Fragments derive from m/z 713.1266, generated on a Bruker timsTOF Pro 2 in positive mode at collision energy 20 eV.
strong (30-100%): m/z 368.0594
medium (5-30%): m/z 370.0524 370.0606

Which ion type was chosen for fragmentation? [2M+Na]+. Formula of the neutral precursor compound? C14H14ClF2N3O3.
